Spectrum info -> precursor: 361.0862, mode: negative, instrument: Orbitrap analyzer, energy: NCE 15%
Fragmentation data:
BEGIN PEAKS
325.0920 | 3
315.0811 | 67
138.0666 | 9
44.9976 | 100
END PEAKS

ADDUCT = [M+HCOO]-
FORMULA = C16H16N2O3S
FRAGMENTS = 315.0811 C16H15N2O3S-
NEUTRAL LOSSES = CH2O2 (formic acid from the adduct) to 315.0811
SMILES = Cc1csc(C(=O)NCc2ccc(-c3c(C)noc3C)o2)c1
